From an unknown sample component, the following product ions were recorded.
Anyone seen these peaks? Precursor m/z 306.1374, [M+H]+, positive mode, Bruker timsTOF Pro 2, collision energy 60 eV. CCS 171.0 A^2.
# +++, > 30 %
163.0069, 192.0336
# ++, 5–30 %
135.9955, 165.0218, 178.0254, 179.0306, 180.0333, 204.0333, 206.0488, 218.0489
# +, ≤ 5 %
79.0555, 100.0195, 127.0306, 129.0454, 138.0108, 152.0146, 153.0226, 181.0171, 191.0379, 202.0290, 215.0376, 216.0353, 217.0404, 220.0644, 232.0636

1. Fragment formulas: 192.0336 C9H7ClN3+, 180.0333 C8H7ClN3+, 163.0069 C8H4ClN2+
2. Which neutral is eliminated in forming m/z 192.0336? C7H14O
3. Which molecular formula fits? C16H20ClN3O
4. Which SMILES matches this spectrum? Clc1cnc2nc(N3CCCC(CCO)CC3)ccc2c1
